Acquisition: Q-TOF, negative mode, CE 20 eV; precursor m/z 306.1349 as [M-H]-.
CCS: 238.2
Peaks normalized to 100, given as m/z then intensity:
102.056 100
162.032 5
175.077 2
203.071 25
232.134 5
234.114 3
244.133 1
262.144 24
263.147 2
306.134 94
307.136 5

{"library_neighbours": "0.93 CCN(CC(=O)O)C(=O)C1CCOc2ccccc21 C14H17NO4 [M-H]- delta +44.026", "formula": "C16H21NO5", "fragments": "262.144 C15H20NO3-; 232.134 C14H18NO2-; 203.071 C12H11O3-; 162.032 C9H6O3-; 102.056 C4H8NO2-", "smiles": "c1cc(CCC(=O)N(CC)CC(=O)O)cc2c1OCCCO2"}
